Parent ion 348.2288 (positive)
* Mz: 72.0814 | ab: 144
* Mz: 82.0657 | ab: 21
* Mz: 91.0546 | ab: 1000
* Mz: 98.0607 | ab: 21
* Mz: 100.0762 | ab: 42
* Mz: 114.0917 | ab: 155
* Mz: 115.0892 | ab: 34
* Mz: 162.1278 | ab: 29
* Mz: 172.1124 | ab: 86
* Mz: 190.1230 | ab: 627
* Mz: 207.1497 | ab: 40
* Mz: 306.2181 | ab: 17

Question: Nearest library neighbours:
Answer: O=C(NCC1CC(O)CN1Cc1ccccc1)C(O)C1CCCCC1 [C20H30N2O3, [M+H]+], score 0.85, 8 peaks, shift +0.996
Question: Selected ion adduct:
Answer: [M+H]+
Question: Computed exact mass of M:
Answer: 347.2209
Question: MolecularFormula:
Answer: C19H29N3O3
Question: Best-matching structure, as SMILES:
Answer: CC(=O)NC(C(=O)NCC1CC(O)CN1Cc1ccccc1)C(C)C
Question: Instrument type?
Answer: Bruker timsTOF Pro 2
Question: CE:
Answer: 40 eV
Question: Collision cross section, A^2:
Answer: 182.8
